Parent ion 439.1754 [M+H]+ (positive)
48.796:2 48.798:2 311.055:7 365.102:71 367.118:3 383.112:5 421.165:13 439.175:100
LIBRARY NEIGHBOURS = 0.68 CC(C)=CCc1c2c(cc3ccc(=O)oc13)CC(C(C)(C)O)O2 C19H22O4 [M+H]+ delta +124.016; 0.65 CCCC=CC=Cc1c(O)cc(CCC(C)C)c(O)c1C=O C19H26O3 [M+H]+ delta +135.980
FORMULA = C25H26O7
FRAGMENTS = 421.165 C25H25O6+; 365.102 C21H17O6+; 311.055 C17H11O6+
NEUTRAL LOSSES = H2O (water) to 421.165
CLASS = Flavones
SMILES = Oc1cc(O)c(CC(O)C(=C)C)c2oc(-c3ccc(O)cc3O)c(CC=C(C)C)c(=O)c12
INSTRUMENT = Orbitrap ID-X
COLLISION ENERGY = NCE 20%
